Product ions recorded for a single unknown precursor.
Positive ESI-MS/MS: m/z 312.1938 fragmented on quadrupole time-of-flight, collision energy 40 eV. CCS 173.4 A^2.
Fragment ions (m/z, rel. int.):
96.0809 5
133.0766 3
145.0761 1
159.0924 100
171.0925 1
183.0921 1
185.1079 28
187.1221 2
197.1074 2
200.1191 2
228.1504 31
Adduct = [M+H]+
Formula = C16H21N7
Smiles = n1nc(CN2CCCC(c3nc4cc(C)ccc4[nH]3)C2)n(C)n1
Name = 5-methyl-2-{1-[(1-methyl-1H-1,2,3,4-tetrazol-5-yl)methyl]piperidin-3-yl}-1H-1,3-benzodiazole
